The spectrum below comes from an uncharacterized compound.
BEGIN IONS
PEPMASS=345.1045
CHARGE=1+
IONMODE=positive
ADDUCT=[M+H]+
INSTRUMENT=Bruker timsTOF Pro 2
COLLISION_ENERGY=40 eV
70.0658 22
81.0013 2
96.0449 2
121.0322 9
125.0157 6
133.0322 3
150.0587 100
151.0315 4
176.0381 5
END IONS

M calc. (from [M+H]+): 345.1045 - 1.0073 = 344.0972 Da
Taking C15H21ClN2O3S from the 93 candidates at 10 ppm (+3.1 ppm error, RDBE 6).
Given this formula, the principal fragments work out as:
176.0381 C6H10NO3S+, loss of C9H12ClN
151.0315 C9H8Cl+, loss of C6H14N2O3S
150.0587 C5H12NO2S+, loss of C10H10ClNO
125.0157 C7H6Cl+, loss of C8H16N2O3S; chlorobenzyl
121.0322 C4H9O2S+, loss of C11H13ClN2O
70.0658 C4H8N+, loss of C11H14ClNO3S; pyrrolinium (proline/pyrrolidine immonium)
Suggested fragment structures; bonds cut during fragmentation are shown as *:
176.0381 *C(=O)N1CCC(S(C)(=O)=O)C1
151.0315 *CCCc1ccc(Cl)cc1
150.0587 *N1CCC(S(C)(=O)=O)C1
125.0157 *Cc1ccc(Cl)cc1
Everything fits CS(=O)(=O)C1CCN(C(=O)NCCCc2ccc(Cl)cc2)C1, a C15H21ClN2O3S molecule.
